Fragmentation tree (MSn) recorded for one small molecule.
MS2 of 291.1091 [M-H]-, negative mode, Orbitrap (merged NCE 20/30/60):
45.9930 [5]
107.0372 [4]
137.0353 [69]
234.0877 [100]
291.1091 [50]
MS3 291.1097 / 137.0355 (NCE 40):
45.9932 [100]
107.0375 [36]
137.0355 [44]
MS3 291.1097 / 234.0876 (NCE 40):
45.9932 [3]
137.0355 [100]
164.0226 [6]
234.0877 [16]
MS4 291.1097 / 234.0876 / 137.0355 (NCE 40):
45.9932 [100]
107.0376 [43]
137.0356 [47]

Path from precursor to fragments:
C13H15N4O4-, minus C7H10N2O2 gives C6H5N2O2-
C13H15N4O4-, minus C2H3NO gives C11H12N3O3-, minus C5H7NO gives C6H5N2O2-
{"formula": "C13H16N4O4", "smiles": "NCC(=O)N1CCCC1C(=O)Nc1ccc([N+](=O)[O-])cc1"}
